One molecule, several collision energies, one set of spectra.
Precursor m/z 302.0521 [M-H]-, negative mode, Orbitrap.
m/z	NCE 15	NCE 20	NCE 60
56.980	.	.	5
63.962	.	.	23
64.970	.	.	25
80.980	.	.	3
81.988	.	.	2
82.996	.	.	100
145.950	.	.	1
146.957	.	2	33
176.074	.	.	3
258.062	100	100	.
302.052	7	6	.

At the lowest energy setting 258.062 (C11H16NO2S2-) is the base peak; at the highest, 82.996 (C4H3S-) is.
What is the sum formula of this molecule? C12H17NO4S2. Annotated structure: CC1CCCN(S(=O)(=O)c2csc(C(=O)O)c2)CC1.
